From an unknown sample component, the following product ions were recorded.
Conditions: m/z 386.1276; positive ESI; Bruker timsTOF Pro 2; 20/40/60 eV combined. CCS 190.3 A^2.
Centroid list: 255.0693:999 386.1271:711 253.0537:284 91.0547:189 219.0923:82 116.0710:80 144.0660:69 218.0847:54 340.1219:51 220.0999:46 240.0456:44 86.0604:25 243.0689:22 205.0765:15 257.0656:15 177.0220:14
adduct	[M+H]+
diagnostic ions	91.0547 = benzyl/tropylium
formula	C20H20ClN3O3
groups	carboxylic acid, tertiary amine, benzene ring, morpholine, imidazole, aryl chloride
smiles	O=C(O)C1COCCN1Cc1nc2cc(Cl)ccc2n1Cc1ccccc1
